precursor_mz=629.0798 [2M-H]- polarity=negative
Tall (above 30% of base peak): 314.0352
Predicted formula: C14H15Cl2NO3. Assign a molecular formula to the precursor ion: C28H29Cl4N2O6-. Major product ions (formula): 314.0352 C14H14Cl2NO3-. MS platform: Bruker timsTOF Pro 2. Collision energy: 20 eV. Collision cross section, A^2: 245.2.
